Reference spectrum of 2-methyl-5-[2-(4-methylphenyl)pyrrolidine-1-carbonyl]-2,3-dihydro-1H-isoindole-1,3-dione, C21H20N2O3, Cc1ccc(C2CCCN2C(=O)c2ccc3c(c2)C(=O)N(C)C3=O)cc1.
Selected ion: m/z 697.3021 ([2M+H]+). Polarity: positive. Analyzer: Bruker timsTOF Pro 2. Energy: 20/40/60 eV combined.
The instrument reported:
#m/z	Height
145.1018	0.339
188.0350	0.337
257.0926	0.094
349.1551	1.000
CCS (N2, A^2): 252.3
